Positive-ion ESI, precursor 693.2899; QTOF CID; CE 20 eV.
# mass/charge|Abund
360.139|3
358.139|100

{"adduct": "[2M+Na]+", "neutral_mass": "335.1495", "formula": "C17H17N7O", "precursor_ion": "C34H34N14NaO2+"}
